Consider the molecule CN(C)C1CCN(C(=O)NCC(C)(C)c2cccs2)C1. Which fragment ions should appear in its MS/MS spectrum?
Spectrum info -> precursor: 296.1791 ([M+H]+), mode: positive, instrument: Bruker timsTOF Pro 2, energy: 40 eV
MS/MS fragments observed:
# high (>30%)
141.103 [C7H13N2O+],113.072 [C5H9N2O+]
# mid (5-30%)
139.059 [C8H11S+],115.124 [C6H15N2+],98.097 [C6H12N+],97.011,87.092 [C4H11N2+]
# low (<5%)
96.045 [C5H6NO+],70.066 [C4H8N+]
